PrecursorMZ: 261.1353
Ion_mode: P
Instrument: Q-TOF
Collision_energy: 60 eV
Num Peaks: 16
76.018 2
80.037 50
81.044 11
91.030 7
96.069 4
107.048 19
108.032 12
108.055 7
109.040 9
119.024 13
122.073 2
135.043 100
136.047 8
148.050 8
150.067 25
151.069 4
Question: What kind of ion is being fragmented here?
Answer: [M+H]+
Question: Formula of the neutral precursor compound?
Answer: C13H16N4O2
Question: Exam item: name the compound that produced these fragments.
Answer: N-[6-(methylamino)pyridin-3-yl]-5-propyl-1,2-oxazole-3-carboxamide
Question: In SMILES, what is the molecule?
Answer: c1cc(NC)ncc1NC(=O)c1cc(CCC)on1
